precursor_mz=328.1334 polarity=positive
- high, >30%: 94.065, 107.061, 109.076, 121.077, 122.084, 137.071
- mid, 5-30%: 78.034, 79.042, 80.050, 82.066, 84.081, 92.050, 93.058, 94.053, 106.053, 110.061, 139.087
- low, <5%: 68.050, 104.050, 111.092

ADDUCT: [M+H]+
NEUTRAL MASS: 327.1253
FORMULA: C14H21N3O4S
GROUPS: carboxylic acid, sulfonamide, pyridine, piperidine
SMILES: CN(C)c1ccc(S(=O)(=O)N2CCCCC2CC(=O)O)cn1
INSTRUMENT: Bruker timsTOF Pro 2
COLLISION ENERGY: 60 eV
CCS: 173.6
